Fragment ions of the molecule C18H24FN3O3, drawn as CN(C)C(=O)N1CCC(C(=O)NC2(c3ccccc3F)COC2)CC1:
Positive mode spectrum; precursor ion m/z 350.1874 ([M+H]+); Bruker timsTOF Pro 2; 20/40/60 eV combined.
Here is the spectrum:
112.076=999
305.130=851
350.188=663
103.054=348
72.044=336
287.119=331
123.061=297
151.056=219
183.113=178
137.071=168
84.081=163
109.045=139
155.082=130
110.060=114
77.038=111
67.054=101
